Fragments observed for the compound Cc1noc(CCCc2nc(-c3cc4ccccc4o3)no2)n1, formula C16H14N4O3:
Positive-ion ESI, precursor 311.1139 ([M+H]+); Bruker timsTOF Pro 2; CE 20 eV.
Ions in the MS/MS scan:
153.066 999
125.071 118
96.044 24
